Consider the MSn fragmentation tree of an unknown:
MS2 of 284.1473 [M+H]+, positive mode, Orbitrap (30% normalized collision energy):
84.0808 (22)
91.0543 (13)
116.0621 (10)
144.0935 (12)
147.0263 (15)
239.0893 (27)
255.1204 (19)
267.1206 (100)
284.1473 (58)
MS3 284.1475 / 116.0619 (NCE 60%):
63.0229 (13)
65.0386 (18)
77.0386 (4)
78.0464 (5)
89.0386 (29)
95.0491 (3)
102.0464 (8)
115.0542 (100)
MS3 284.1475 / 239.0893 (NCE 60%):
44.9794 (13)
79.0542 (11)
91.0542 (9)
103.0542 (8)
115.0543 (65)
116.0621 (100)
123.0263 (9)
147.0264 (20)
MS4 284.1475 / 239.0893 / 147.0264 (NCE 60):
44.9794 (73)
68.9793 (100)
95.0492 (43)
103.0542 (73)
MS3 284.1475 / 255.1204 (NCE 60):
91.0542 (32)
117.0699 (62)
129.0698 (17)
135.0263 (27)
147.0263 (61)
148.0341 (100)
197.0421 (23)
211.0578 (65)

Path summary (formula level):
C18H22NS+, minus C9H14NS gives C9H8+
C18H22NS+, minus C2H7N gives C16H15S+, minus C7H8 gives C9H7S+
C18H22NS+, minus CH3N gives C17H19S+
formula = C18H21NS
name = Tedatioxetine
smiles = Cc1ccc(Sc2ccccc2C2CCNCC2)cc1
